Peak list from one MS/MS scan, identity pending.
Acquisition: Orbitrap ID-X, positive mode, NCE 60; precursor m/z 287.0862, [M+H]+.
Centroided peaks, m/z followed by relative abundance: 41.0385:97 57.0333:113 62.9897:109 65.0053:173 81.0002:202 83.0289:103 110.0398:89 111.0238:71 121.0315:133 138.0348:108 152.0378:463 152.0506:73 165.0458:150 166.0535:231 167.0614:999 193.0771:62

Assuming [M+H]+, what neutral mass results? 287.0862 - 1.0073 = 286.0789 Da.
Searched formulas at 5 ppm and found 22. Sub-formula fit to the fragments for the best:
C10H9F3N6O -0.2 ppm, 85%
C12H15FN2O3S +0.6 ppm, 100%
C7H10F4N6O2 -4.2 ppm, 81%
The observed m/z 65.0053 matches CH5OS+, which is contained in C12H15FN2O3S and absent from C10H9F3N6O.
Fragments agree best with C12H15FN2O3S, which has 6 rings plus double bonds and a +0.6 ppm error.
Given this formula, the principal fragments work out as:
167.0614 C8H8FN2O+, loss of C4H8O2S
165.0458 C8H6FN2O+, loss of C4H10O2S
138.0348 C7H5FNO+, loss of C5H11NO2S
121.0315 C4H9O2S+, loss of C8H7FN2O
81.0002 CH5O2S+, loss of C11H11FN2O
65.0053 CH5OS+, loss of C11H11FN2O2
62.9897 CH3OS+, loss of C11H13FN2O2
These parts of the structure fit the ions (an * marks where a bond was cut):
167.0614 *N(C)c1nc2c(F)cccc2o1
165.0458 *N(C)c1nc2c(F)cccc2o1
138.0348 *c1nc2c(F)cccc2o1
121.0315 *C(C)CS(C)(=O)=O
The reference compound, CC(CS(C)(=O)=O)N(C)c1nc2c(F)cccc2o1, has the formula C12H15FN2O3S.
Note: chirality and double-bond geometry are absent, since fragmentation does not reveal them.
